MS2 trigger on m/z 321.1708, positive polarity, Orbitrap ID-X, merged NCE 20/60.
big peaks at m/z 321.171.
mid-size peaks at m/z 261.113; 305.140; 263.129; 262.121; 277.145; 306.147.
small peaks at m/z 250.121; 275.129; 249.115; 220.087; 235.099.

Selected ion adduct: [M+H]+
Write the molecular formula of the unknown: C19H20N4O
Which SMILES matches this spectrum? CC(C)c1cc(N2CCOCC2)n2c(nc3ccccc32)c1C#N
